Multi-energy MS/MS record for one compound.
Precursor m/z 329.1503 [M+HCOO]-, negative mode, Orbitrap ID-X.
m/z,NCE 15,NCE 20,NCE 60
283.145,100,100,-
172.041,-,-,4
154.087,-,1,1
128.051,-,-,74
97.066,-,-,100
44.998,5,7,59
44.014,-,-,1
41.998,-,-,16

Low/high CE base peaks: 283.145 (C17H19N2O2-) / 97.066 (C6H9O-).
{"formula": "C17H20N2O2", "smiles": "O=C(NCC1(CO)CCCC1)c1ccnc2ccccc12"}
